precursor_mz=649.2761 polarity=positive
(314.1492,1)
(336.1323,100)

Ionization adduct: [2M+Na]+. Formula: C17H19N3O3. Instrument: Bruker timsTOF Pro 2. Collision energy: 20 eV. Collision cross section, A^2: 243.2.
